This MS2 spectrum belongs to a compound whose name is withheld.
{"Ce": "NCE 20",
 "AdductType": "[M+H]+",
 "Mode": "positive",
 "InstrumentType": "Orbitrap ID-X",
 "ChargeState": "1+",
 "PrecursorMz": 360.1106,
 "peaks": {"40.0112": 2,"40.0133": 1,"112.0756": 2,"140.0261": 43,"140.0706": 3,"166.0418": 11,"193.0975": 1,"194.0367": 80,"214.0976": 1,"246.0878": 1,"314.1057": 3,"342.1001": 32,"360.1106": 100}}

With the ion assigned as [M+H]+, the free molecule has mass 360.1106 - 1.0073 = 359.1033.
Mass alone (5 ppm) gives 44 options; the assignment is C18H18ClN3O3, error -1.0 ppm, RDBE 11.
Sub-formulas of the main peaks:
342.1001 C18H17ClN3O2+, loss of water (H2O)
314.1057 C17H17ClN3O+, loss of CH2O2
194.0367 C10H9ClNO+, loss of C8H10N2O2
166.0418 C9H9ClN+, loss of C9H10N2O3
140.0261 C7H7ClN+, loss of C11H12N2O3
The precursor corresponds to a C18H18ClN3O3 species with structure O=C(NC1CCN(c2ccccc2Cl)C1=O)c1onc2c1CCCC2.
